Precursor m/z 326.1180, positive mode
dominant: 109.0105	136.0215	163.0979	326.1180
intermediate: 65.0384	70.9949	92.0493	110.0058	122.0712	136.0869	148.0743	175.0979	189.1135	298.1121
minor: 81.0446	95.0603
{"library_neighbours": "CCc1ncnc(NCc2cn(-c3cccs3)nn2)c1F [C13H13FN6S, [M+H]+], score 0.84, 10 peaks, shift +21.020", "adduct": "[M+H]+", "candidate_formulas": "C7H16F5N7S (-0.3 ppm), C15H15N7S (-0.7 ppm), C12H24NO5PS (-1.7 ppm), C12H16FN7OS (-4.3 ppm), C13H21ClFNO5 (+4.6 ppm); 29 CHNOPSFCl formulas within 5 ppm", "formula": "C15H15N7S", "groups": "thiophene, pyrazole, pyrimidine", "smiles": "Cc1cc(NCc2cn(-c3cccs3)nn2)n2nc(C)cc2n1", "instrument": "Orbitrap ID-X, MSn scans merged into one pseudo-MS2", "collision_energy": "stepped or merged NCE 15/20/40/60"}
